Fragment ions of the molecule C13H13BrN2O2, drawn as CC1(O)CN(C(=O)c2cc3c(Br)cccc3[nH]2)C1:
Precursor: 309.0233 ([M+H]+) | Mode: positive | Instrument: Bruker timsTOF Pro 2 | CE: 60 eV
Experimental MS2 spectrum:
strong (>30%): 166.9499
medium (5-30%): 193.9584 115.0433 [C8H5N+] 221.9563 [C9H5BrNO+] 129.0709
Ion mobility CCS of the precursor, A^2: 164.2
